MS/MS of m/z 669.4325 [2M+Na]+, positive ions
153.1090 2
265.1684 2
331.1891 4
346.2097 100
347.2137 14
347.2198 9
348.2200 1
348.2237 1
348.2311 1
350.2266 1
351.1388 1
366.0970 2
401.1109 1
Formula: C17H29N3O3
Rdbe: 5
Smiles: O1CCCC(C(=O)NCc2c(CC)nn(C)c2OC)C1C(C)C
Instrument: Bruker timsTOF Pro 2
Collision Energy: 20/40/60 eV combined
Ccs: 258.6
